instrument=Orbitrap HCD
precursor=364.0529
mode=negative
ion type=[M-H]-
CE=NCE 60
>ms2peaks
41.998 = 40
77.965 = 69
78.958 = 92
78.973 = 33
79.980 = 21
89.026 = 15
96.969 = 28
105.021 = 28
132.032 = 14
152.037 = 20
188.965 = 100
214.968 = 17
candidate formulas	C10H15ClF3N3O6 (+0.1 ppm), C16H16ClN3O3S (+0.2 ppm), C9H19Cl2FN5O3P (+4.2 ppm), C15H5F2N9O (+4.6 ppm); 68 CHNOPSFCl formulas within 5 ppm
formula	C16H16ClN3O3S
precursor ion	C16H15ClN3O3S-
diagnostic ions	41.998 = cyanate
rdbe	10
class	Benzenesulfonamides
groups	amide; aniline nitrogen; sulfonamide; benzene ring; aryl chloride
smiles	CC1Cc2ccccc2N1NC(=O)c1ccc(Cl)c(S(N)(=O)=O)c1
name	Indapamide
